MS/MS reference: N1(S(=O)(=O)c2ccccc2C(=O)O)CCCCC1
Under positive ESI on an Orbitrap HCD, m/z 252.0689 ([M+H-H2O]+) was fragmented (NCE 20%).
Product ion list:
```text
[69.0697] 25.5 C5H9+
[84.0806] 11.4 C5H10N+
[168.9953] 20.8 C7H5O3S+
[184.0063] 25.0 C7H6NO3S+
[196.0062] 21.8 C8H6NO3S+
[252.0687] 100.0 C12H14NO3S+
```
